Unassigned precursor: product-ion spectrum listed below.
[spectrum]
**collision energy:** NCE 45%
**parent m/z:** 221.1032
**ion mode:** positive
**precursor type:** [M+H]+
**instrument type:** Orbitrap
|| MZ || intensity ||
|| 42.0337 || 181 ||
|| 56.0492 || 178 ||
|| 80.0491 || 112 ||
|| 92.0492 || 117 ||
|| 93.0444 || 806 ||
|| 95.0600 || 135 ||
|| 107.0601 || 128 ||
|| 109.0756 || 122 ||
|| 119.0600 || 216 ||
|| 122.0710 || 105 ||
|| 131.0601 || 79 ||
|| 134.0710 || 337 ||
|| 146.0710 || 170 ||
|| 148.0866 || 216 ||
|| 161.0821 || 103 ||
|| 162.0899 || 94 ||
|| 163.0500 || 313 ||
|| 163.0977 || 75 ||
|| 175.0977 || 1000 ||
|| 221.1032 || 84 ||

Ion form [M+H]+; neutral M computed as 221.1032 - 1.0073 = 220.0959.
Candidates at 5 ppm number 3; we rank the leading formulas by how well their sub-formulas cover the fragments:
C10H12N4O2 -0.5 ppm, 100%
C5H13ClN8 +3.4 ppm, 13%
C10H20OS2 +1.7 ppm, 0%
The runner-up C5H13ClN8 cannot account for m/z 175.0977, which C10H12N4O2 explains as C9H11N4+.
Record: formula C10H12N4O2; mass accuracy -0.5 ppm; RDBE 7; chosen by fragment support.
Top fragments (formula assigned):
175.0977 C9H11N4+, loss of formic acid (or H2O + CO) (CH2O2)
162.0899 C8H10N4+, loss of C2H3O2
161.0821 C8H9N4+, loss of acetic acid (C2H4O2)
146.0710 C8H8N3+, loss of C2H5NO2
95.0600 C5H7N2+, loss of C5H6N2O2
93.0444 C5H5N2+, loss of C5H8N2O2
80.0491 C5H6N+, loss of C5H7N3O2
These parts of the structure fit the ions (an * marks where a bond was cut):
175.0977 *Cn1ccc(-c2cn(C)nc2C)n1
162.0899 *n1ccc(-c2cn(C)nc2C)n1
161.0821 *n1ccc(-c2cn(C)nc2C)n1
95.0600 *c1cn(C)nc1C
Spectrum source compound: Cc1nn(C)cc1-c1ccn(CC(=O)O)n1, C10H12N4O2.
